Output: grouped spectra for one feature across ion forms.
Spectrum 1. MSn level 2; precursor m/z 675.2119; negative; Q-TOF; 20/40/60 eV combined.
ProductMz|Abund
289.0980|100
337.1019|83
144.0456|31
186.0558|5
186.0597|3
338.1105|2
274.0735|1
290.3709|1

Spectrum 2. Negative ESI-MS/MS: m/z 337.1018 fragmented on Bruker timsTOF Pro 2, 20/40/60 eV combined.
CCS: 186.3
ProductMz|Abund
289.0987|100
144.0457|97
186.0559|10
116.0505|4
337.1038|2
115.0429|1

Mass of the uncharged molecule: 338.1096 from 675.2119 as [2M-H]-, 338.1091 from 337.1018 as [M-H]-.
{"formula": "C19H18N2O2S", "fragments": "from the [M-H]- precursor, 289.0987 C18H13N2O2-; 186.0559 C11H8NO2-; 144.0457 C9H6NO-; 116.0505 C8H6N-", "smiles": "CSCC(NC(=O)c1cc2ccccc2c(=O)[nH]1)c1ccccc1"}
